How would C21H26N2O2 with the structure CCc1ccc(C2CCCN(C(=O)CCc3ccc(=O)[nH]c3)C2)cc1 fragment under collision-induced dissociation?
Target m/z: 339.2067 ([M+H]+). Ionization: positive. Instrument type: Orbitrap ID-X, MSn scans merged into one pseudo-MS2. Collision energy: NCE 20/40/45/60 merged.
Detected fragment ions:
mass = 55.0178, intensity = 19
mass = 91.0541, intensity = 40
mass = 108.0443, intensity = 28
mass = 119.0854, intensity = 45
mass = 150.0549, intensity = 100
mass = 173.1325, intensity = 23
mass = 190.1590, intensity = 59
mass = 339.2062, intensity = 21
